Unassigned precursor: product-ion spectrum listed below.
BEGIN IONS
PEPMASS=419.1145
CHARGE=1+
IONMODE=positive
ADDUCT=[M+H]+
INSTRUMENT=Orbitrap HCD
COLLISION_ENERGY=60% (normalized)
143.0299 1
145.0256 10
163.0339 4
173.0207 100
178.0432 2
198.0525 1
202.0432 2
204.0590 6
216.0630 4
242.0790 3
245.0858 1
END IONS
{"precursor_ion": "C20H18F3N4OS+", "formula": "C20H17F3N4OS", "rdbe": "13", "smiles": "c1(C(F)(F)F)ccc(C(=O)N2CCN(c3ccc(-c4cccs4)nn3)CC2)cc1"}
